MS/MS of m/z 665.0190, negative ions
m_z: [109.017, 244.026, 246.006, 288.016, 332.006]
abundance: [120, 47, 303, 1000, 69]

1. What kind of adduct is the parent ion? [2M-H]-
2. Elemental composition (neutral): C15H11NO4S2
3. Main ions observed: 332.006 C15H10NO4S2-; 288.016 C14H10NO2S2-; 244.026 C13H10NS2-; 109.017 C5H3NO2-
4. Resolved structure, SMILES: c1ccsc1C(NC(=O)c1ccc(C(=O)O)o1)c1cccs1
5. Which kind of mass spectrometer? Bruker timsTOF Pro 2
6. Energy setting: 40 eV
7. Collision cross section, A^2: 245.0
